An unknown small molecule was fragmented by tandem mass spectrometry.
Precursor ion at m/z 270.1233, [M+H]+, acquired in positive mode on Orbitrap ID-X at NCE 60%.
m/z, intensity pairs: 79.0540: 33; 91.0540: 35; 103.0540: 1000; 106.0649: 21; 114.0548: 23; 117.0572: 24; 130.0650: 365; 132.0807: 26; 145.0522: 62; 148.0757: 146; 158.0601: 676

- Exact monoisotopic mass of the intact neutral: 269.1164
- Ion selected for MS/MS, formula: C15H16N3O2+
- Label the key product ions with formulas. 158.0601 C10H8NO+, 145.0522 C9H7NO+, 130.0650 C9H8N+
- Fragment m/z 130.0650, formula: C9H8N+
- Which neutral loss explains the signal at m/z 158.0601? C5H8N2O
- Deduce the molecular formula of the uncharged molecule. C15H15N3O2
- RDBE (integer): 10
- Groups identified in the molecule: amide, benzene ring, indole
- Tentative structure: Cc1ccc2[nH]c(C(=O)NCc3cc(C)on3)cc2c1
